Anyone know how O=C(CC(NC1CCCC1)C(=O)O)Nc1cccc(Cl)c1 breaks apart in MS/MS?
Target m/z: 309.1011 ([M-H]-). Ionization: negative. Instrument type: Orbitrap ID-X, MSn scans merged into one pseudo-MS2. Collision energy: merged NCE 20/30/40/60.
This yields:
71.0138:21 110.0975:8 126.0115:29 138.0925:13 180.0221:100 182.0820:22 224.0112:24 309.1004:35
